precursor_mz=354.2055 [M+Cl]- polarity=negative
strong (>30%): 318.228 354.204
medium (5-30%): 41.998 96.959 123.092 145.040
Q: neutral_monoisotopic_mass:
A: 319.2372
Q: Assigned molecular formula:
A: C17H29N5O
Q: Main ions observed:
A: 318.228 C17H28N5O-; 123.092 C7H11N2-; 41.998 CNO-
Q: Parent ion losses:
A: ClH (hydrogen chloride) to 318.228
Q: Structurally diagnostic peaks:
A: 41.998 = cyanate
Q: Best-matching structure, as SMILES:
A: CC1(C)CC(=NNC(=O)c2cc(C(C)(C)C)[nH]n2)CC(C)(C)N1
Q: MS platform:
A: Orbitrap ID-X
Q: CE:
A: NCE 15/20/60 merged
